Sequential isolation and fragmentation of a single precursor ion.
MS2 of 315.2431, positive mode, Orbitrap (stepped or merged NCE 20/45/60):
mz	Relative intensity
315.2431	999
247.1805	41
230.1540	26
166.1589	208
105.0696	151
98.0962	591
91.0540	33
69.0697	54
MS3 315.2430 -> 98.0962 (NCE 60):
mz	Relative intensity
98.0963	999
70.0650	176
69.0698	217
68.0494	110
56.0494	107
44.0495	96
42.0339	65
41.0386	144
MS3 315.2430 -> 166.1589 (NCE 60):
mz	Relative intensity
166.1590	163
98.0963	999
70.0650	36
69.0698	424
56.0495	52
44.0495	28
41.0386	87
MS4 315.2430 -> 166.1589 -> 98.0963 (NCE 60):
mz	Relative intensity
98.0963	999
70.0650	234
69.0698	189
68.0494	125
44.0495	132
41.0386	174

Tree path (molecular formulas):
C20H31N2O+ -(C14H19NO)-> C6H12N+
C20H31N2O+ -(C9H11NO)-> C11H20N+ -(C5H8)-> C6H12N+
Which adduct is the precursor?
[M+H]+
Formula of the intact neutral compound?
C20H30N2O
Annotated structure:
O=C(CCc1ccccc1)NCC1CCN(C2CCCC2)CC1
